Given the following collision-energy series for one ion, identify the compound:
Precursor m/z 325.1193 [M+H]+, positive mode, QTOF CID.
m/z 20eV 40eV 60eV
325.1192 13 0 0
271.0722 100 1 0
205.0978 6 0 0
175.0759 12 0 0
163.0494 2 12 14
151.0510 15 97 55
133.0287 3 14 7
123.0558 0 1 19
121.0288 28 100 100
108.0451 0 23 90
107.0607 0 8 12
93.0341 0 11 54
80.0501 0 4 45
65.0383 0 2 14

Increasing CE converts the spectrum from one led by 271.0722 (C14H11N2O4+) to one led by 121.0288 (C7H5O2+).
Question: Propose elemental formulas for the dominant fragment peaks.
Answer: 271.0722 C14H11N2O4+, 175.0759 C11H11O2+, 151.0510 C7H7N2O2+, 133.0287 C8H5O2+, 123.0558 C6H7N2O+, 121.0288 C7H5O2+, 108.0451 C6H6NO+, 107.0607 C6H7N2+
Question: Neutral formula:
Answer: C18H16N2O4
Question: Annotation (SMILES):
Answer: O=C(Nc1ccc2oc(=O)[nH]c2c1)c1ccccc1OC1CCC1
